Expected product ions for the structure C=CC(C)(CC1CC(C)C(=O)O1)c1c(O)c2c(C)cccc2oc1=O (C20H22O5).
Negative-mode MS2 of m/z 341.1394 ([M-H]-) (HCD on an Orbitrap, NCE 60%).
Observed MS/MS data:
107.0503	30
130.0425	23
131.0504	98
143.0504	5
169.0660	33
170.0739	8
175.0401	100
183.0814	9
184.0893	5
185.0972	24
227.0709	9
253.0862	5
